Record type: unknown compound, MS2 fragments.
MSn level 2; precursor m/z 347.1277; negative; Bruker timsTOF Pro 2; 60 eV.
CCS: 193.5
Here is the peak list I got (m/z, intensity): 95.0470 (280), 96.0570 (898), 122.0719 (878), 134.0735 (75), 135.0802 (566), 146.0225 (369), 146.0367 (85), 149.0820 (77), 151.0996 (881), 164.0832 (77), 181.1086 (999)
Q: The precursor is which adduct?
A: [M-H]-
Q: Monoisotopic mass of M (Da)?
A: 348.1353
Q: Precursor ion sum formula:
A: C17H20ClN4O2-
Q: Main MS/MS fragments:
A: 181.1086 C8H13N4O-; 151.0996 C7H11N4-; 149.0820 C7H9N4-; 146.0367 C7H4N3O-; 135.0802 C9H11O-; 122.0719 C6H8N3-; 96.0570 C4H6N3-; 95.0470 C4H5N3-
Q: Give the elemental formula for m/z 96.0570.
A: C4H6N3-
Q: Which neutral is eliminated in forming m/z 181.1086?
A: C9H7ClO
Q: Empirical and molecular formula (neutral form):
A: C17H21ClN4O2
Q: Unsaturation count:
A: 9
Q: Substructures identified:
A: amide; benzene ring; aryl chloride
Q: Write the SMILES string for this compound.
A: O1CCC(CNC(=O)Cc2c(C)cccc2Cl)C1c1nnc(C)[nH]1
